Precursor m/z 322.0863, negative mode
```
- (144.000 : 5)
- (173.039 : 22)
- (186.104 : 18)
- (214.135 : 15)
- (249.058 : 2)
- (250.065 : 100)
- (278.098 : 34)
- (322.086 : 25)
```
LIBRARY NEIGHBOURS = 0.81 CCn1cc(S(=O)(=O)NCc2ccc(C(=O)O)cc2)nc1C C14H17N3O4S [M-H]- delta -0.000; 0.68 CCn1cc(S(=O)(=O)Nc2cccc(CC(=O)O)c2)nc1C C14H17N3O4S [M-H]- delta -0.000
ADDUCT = [M-H]-
FORMULA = C14H17N3O4S
FRAGMENTS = 278.098 C13H16N3O2S-; 250.065 C11H12N3O2S-; 173.039 C6H9N2O2S-
NEUTRAL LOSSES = CO2 (carbon dioxide) to 278.098
SMILES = c1ccc(C(=O)O)c(N(C)S(=O)(=O)c2cn(CC)c(C)n2)c1
INSTRUMENT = Bruker timsTOF Pro 2
COLLISION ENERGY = 20 eV
CCS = 169.9
